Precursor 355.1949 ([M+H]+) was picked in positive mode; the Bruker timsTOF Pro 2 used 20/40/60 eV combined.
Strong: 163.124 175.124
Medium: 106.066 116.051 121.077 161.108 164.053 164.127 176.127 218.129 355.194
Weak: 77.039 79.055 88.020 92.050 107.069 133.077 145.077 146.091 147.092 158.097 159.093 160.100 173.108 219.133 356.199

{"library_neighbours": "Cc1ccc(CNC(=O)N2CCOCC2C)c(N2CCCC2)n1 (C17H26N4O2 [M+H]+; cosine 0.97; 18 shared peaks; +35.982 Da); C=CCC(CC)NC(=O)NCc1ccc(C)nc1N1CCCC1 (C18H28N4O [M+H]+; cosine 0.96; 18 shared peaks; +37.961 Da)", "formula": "C17H24F2N4O2", "groups": "urea; pyridine; pyrrolidine", "smiles": "Cc1ccc(CNC(=O)N2CCC(OC(F)F)C2)c(N2CCCC2)n1"}
